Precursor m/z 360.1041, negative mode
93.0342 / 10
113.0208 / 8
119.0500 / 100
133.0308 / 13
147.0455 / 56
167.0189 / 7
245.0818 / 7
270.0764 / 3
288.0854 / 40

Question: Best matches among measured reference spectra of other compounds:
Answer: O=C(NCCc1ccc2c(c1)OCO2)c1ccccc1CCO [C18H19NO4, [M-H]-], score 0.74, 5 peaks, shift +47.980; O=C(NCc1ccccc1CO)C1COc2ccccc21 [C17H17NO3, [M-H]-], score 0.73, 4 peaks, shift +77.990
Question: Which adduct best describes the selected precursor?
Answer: [M-H]-
Question: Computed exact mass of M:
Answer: 361.1126
Question: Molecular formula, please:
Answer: C19H17F2NO4
Question: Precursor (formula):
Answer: C19H16F2NO4-
Question: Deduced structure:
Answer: O=C(O)CCN(Cc1ccc(F)c(F)c1)C(=O)C1Cc2ccccc2O1
Question: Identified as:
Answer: 3-{N-[(3,4-difluorophenyl)methyl]-1-(2,3-dihydro-1-benzofuran-2-yl)formamido}propanoic acid
Question: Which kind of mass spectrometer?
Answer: Bruker timsTOF Pro 2
Question: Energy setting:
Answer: 40 eV
Question: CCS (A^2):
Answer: 194.6
